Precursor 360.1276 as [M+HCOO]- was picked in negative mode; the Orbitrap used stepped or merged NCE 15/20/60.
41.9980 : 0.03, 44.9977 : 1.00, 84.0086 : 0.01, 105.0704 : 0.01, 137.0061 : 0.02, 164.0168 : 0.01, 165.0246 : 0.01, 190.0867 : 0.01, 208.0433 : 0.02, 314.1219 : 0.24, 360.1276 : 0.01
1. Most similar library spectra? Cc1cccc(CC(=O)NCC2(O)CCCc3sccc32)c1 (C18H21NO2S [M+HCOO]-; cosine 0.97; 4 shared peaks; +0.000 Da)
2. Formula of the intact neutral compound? C18H21NO2S
3. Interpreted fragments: 314.1219 C18H20NO2S-; 41.9980 CNO-
4. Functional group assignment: amide, alcohol, thioether, benzene ring
5. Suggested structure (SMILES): c1(CC(=O)NCC(O)c2ccc(SC)cc2)cccc(C)c1
